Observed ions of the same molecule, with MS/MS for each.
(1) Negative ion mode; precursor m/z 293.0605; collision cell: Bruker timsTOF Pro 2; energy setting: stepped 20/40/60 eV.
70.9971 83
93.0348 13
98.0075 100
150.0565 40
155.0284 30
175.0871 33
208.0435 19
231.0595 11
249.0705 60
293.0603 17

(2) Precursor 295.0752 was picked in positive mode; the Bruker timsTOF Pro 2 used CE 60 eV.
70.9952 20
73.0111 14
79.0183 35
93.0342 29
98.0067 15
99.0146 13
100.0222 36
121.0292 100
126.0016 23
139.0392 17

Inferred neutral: 294.0678 from 293.0605 as [M-H]-, 294.0679 from 295.0752 as [M+H]+
{"formula": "C13H14N2O4S", "fragments": "from the [M-H]- precursor, 249.0705 C12H13N2O2S-, 155.0284 C6H7N2OS-, 150.0565 C8H8NO2-, 98.0075 C4H4NS-, 93.0348 C6H5O-", "smiles": "Cc1ncsc1C(=O)N(C)Cc1cc(C(=O)O)c(C)o1"}
